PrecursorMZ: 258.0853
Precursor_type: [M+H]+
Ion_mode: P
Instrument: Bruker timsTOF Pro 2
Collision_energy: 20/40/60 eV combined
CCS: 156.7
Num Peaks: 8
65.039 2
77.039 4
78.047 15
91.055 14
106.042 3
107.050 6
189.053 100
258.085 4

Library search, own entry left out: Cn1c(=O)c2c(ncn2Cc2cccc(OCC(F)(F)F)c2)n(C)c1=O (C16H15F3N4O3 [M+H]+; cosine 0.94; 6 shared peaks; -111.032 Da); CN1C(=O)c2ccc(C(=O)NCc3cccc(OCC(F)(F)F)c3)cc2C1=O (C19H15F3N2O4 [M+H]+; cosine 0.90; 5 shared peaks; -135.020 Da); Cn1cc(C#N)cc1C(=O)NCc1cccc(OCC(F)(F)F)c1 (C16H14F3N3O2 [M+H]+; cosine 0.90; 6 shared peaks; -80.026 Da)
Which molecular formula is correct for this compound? C11H10F3N3O
Hallmark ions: 91.055 = benzyl/tropylium; 77.039 = phenyl
Rings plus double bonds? 7
Annotated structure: C(Oc1cccc(Cn2ccnn2)c1)C(F)(F)F
